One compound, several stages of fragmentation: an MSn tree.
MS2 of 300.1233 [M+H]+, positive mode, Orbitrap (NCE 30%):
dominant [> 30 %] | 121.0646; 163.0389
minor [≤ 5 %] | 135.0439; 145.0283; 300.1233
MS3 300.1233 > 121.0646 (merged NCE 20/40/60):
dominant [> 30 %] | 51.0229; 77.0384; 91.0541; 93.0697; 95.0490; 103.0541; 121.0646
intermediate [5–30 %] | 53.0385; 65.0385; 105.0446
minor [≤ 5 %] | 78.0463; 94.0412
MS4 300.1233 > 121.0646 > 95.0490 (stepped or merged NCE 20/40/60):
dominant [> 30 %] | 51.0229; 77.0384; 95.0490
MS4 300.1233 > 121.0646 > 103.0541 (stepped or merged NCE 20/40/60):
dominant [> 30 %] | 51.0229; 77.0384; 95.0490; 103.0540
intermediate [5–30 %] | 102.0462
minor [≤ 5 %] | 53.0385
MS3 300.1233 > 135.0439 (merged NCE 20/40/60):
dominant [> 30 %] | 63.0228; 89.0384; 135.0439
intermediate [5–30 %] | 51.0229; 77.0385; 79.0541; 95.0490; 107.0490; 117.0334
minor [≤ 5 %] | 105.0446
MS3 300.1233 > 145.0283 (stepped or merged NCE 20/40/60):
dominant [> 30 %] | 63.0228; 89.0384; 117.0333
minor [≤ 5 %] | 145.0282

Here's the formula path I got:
C17H18NO4+ -(C9H9NO3)-> C8H9O+ -(C2H2)-> C6H7O+
C17H18NO4+ -(C9H9NO3)-> C8H9O+ -(H2O)-> C8H7+
C17H18NO4+ -(C9H11NO2)-> C8H7O2+
C17H18NO4+ -(C8H13NO2)-> C9H5O2+
Formula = C17H17NO4
Class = Phenylpropanoids and polyketides > Cinnamic acids and derivatives
Smiles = O=C(C=Cc1ccc(O)c(O)c1)NCCc1ccc(O)cc1
Name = n-trans-caffeoyltyramine
Reported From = Lycium chinense, Limoniastrum guyonianum, Ceratostigma willmottianum, Annona montana, among others
